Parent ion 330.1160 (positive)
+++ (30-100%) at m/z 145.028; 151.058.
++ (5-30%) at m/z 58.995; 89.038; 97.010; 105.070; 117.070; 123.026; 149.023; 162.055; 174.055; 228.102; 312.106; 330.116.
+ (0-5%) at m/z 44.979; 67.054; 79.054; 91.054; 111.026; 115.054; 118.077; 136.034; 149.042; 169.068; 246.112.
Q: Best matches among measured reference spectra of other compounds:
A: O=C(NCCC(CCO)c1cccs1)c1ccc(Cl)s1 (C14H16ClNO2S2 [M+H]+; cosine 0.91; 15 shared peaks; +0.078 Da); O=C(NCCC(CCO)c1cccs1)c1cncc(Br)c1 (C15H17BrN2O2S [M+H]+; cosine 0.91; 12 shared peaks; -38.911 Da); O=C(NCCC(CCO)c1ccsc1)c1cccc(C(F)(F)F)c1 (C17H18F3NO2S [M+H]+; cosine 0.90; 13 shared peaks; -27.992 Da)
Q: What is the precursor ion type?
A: [M+H]+
Q: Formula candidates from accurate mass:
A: C16H13F2N5O (-0.3 ppm), C10H21ClFN5O2S (-0.4 ppm), C18H19NO3S (+0.5 ppm), C13H14F3N5O2 (-3.8 ppm), C13H19F4NO2S (+4.4 ppm); 28 CHNOPSFCl formulas within 5 ppm
Q: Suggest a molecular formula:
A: C18H19NO3S
Q: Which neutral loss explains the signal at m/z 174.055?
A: C8H12OS
Q: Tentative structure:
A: O=C(NCCC(CCO)c1cccs1)c1cc2ccccc2o1
Q: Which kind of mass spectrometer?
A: Orbitrap ID-X
Q: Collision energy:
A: stepped or merged NCE 20/30/60
